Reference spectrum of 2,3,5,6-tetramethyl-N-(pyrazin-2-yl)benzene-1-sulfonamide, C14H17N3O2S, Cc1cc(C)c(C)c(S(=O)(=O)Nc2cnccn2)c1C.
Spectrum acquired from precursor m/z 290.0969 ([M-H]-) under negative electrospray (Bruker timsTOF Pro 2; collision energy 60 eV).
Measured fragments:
Product m/z | rel_int
183.092 | 3
158.095 | 12
94.041 | 47
93.035 | 12
92.026 | 100
63.965 | 2
